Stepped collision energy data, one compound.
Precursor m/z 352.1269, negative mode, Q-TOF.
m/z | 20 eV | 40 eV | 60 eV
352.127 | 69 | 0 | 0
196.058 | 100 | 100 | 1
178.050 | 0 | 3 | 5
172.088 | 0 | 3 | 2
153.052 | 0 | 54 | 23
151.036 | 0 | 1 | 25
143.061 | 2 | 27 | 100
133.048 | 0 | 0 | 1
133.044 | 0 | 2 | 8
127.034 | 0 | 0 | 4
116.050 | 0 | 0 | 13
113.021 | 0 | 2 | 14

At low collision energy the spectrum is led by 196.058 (C10H8F2NO-); at high energy, 143.061 (C9H7N2-) takes over.
{"adduct": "[M-H]-", "formula": "C20H17F2N3O", "smiles": "O=C(NCc1ncc(-c2ccccc2)[nH]1)C1CC1c1ccc(F)c(F)c1", "name": "2-(3,4-difluorophenyl)-N-[(5-phenyl-1H-imidazol-2-yl)methyl]cyclopropane-1-carboxamide"}
